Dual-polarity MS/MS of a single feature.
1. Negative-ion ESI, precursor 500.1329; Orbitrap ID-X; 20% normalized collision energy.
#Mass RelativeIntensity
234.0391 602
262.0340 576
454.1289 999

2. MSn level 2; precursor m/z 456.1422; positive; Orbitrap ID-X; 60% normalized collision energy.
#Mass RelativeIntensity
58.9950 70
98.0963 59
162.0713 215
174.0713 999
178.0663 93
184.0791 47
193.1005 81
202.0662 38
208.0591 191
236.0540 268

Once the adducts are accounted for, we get 455.1347 from 500.1329 as [M+HCOO]-, 455.1349 from 456.1422 as [M+H]+.
1. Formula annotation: C20H26FN3O4S2
2. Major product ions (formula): from the [M+HCOO]- precursor, 454.1289 C20H25FN3O4S2-, 234.0391 C12H9FNOS-
3. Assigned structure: S(C)(=O)(=O)NCC1CCCCN1C(=O)C1CSC2(c3ccc(F)cc3)CCC(=O)N12
